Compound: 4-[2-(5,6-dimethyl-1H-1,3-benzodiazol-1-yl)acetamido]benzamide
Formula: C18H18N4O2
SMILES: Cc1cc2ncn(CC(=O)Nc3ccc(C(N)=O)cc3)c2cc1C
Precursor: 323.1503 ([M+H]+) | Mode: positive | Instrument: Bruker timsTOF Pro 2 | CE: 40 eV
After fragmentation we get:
m/z	106.0652	120.0445	121.0293	131.0614	132.0446	134.0599	145.0766	146.0843	147.0922	149.0715	159.0922	187.0867	278.1282	306.1238	323.1506
abundance	11	9	2	3	6	3	2	3	73	13	100	9	3	19	8
Ion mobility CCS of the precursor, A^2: 181.2
